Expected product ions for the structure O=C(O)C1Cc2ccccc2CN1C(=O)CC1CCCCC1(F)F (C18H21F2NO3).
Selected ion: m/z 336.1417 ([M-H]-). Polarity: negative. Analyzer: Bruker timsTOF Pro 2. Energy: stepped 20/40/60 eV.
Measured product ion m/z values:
130.0671:5[C6H9FNO-] 148.0753:21 148.0792:5 176.0712:100[C10H10NO2-] 252.1407:16 272.1442:4 272.1517:2 273.1479:2 336.1414:51[C18H20F2NO3-]
CCS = 178.9
